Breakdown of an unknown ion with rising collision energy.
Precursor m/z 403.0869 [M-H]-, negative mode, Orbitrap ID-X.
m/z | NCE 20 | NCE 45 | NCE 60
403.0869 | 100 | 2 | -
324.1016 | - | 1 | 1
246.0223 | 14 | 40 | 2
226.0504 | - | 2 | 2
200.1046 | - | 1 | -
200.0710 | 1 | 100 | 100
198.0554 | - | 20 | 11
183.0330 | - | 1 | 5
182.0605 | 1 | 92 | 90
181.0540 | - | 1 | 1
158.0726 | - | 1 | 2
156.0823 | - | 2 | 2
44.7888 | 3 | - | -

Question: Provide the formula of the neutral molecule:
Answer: C21H16N4O3S
Question: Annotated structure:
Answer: CN1C(=O)c2cccc3c(S(=O)(=O)Nc4cc(-c5ccccc5)[nH]n4)ccc1c23
